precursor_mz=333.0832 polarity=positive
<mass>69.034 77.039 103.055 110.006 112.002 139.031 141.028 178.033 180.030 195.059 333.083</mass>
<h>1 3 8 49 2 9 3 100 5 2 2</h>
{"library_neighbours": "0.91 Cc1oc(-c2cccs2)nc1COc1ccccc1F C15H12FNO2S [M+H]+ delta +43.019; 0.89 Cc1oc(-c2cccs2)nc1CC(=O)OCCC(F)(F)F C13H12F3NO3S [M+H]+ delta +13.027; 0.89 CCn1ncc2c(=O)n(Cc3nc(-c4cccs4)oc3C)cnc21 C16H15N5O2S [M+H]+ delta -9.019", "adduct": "[M+H]+", "formula": "C17H17ClN2OS", "precursor_ion": "C17H18ClN2OS+", "diagnostic_ions": "77.039 = phenyl", "smiles": "Cc1oc(-c2cccs2)nc1CNC(C)c1ccccc1Cl", "name": "[1-(2-chlorophenyl)ethyl]({[5-methyl-2-(thiophen-2-yl)-1,3-oxazol-4-yl]methyl})amine", "instrument": "Bruker timsTOF Pro 2", "collision_energy": "20/40/60 eV combined", "ccs": "178.3"}
